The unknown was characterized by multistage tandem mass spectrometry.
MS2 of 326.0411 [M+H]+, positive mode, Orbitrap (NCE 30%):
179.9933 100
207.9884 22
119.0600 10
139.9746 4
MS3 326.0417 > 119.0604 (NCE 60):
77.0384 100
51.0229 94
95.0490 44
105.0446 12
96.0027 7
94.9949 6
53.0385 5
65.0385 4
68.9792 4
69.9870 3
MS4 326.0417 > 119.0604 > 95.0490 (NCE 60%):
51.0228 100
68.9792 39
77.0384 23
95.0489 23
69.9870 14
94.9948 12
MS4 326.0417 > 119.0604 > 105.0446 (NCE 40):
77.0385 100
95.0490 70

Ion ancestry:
C16H12N3OS2+ -(C9H5NOS2)-> C7H7N2+ -(CH2)-> C6H5N2+
FORMULA	C16H11N3OS2
SMILES	c1ccc(-c2noc(Cc3nc(-c4cccs4)cs3)n2)cc1
